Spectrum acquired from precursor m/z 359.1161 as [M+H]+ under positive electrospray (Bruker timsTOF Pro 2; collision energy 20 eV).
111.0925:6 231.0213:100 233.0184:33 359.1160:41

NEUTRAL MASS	358.1084
CANDIDATE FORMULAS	C19H19ClN2O3 (+1.1 ppm), C11H20ClF5N2O3 (+1.6 ppm), C13H14N10OS (+4.3 ppm), C12H24ClFN4OS2 (+6.7 ppm), C10H12F2N10O3 (+7.4 ppm); 104 CHNOPSFCl formulas within 10 ppm
FORMULA	C19H19ClN2O3
RDBE	11
SMILES	NC(=O)CC1CCN(C(=O)c2ccc(Oc3cccc(Cl)c3)cc2)C1
